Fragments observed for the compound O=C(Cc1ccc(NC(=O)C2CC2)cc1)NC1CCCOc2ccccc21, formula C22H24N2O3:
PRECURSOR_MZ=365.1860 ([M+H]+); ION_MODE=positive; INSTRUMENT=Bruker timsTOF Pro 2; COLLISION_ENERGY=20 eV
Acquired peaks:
147.0812:100 C10H11O+,219.1134:70 C12H15N2O2+,202.0872:35 C12H12NO2+,174.0925:27 C11H12NO+,91.0547:2 C7H7+
Collision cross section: 196.4
